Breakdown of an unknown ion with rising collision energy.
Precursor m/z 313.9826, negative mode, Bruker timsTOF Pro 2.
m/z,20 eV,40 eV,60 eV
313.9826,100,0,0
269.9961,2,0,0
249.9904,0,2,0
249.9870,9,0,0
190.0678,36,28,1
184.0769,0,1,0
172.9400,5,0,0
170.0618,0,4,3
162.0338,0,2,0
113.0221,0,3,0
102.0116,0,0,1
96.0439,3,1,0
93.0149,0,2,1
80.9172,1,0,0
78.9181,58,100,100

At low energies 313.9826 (C12H10BrFNO3-) dominates the spectrum; 78.9181 (Br-) does so at high energies.
Q: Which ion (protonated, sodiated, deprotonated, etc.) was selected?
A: [M-H]-
Q: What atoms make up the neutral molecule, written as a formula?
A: C12H11BrFNO3
Q: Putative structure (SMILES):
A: C(=O)(O)C1CCCN1C(=O)c1cc(F)cc(Br)c1
